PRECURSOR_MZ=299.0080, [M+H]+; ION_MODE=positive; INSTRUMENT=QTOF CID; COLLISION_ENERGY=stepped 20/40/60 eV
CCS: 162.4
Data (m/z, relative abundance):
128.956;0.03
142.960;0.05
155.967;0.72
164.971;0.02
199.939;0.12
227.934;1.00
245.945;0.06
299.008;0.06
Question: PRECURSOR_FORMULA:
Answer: C12H12ClN2OS2+
Question: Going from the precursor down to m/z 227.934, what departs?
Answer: C4H9N
Question: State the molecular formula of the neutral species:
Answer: C12H11ClN2OS2
Question: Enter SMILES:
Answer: CN(C(=O)c1csc(-c2ccc(Cl)s2)n1)C1CC1
Question: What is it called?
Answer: 2-(5-chlorothiophen-2-yl)-N-cyclopropyl-N-methyl-1,3-thiazole-4-carboxamide
